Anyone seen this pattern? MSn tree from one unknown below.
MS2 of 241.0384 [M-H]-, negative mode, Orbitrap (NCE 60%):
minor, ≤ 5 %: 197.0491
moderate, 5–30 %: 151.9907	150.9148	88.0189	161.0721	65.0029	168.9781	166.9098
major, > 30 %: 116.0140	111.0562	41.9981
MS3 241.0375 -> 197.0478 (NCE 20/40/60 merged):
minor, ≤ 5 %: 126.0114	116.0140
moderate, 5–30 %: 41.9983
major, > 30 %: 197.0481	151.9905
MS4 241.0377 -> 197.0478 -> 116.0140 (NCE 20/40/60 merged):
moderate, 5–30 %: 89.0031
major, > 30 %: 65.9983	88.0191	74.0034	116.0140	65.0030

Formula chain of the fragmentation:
C10H10ClN2O3- -(CO2)-> C9H10ClN2O- -(C2H8ClN)-> C7H2NO-
Which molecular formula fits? C10H11ClN2O3. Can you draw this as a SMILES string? CN(C)C(=O)Nc1ccc(C(=O)O)c(Cl)c1. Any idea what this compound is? 2-chloro-4-[(dimethylcarbamoyl)amino]benzoic acid.
